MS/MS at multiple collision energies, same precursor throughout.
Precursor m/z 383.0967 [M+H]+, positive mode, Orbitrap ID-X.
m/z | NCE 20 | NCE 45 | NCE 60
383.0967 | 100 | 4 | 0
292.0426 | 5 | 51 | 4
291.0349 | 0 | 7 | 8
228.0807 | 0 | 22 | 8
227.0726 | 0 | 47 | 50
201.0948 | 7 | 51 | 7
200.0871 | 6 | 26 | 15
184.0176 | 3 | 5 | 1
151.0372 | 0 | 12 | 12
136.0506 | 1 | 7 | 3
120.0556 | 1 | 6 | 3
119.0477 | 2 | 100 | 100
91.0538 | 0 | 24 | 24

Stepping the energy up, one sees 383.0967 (C19H16FN4O2S+) lose its lead to 119.0477 (C6H5N3+).
fragments: 201.0948 C13H12FN+; 200.0871 C13H11FN+; 119.0477 C6H5N3+; 91.0538 C7H7+
formula: C19H15FN4O2S
smiles: O=S(=O)(c1ccc2nncn2c1)N(Cc1ccccc1)c1cccc(F)c1
name: N-BENZYL-N-(3-FLUOROPHENYL)-[1,2,4]TRIAZOLO[4,3-A]PYRIDINE-6-SULFONAMIDE
